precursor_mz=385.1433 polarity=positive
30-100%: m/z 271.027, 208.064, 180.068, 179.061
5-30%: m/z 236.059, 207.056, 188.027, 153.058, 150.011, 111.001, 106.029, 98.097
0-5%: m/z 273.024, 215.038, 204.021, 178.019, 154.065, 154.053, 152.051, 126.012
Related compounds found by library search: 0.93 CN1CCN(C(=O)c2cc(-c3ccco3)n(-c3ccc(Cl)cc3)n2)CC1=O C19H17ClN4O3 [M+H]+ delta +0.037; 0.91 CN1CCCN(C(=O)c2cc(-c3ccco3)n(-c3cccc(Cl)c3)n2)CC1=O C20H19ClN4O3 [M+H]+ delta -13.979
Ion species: [M+H]+
Candidate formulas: C15H24ClF3N4S (-0.5 ppm), C20H21ClN4O2 (+1.9 ppm), C17H27ClF2O3S (+5.9 ppm), C13H25F5N2OS2 (+8.3 ppm), C20H26ClFO2S (+8.9 ppm); 128 CHNOPSFCl formulas within 10 ppm
Suggest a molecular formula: C20H21ClN4O2
What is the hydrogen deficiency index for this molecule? 12
Best-matching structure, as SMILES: CC1CC(N)CCN1C(=O)c1cc(-c2ccco2)n(-c2ccc(Cl)cc2)n1
Identify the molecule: 1-[1-(4-chlorophenyl)-5-(furan-2-yl)-1H-pyrazole-3-carbonyl]-2-methylpiperidin-4-amine
Instrument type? Bruker timsTOF Pro 2
Which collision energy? 60 eV
Collision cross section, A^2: 196.7
